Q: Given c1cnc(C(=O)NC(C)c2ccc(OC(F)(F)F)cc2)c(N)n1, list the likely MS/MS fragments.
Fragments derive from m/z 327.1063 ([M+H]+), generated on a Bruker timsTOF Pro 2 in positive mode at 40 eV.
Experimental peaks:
mz | RelativeIntensity
:-: | :-:
67.0293 | 5
77.0387 | 9
94.0401 | 88
96.0557 | 4
103.0544 | 82
122.0351 | 36
123.0608 | 15
139.0615 | 7
149.0400 | 4
189.0526 | 100
